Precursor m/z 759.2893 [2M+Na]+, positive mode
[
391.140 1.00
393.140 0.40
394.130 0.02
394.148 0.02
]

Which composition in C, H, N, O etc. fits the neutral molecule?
C18H25ClN2O4
Instrument:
Bruker timsTOF Pro 2
Collision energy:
40 eV
CCS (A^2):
273.4
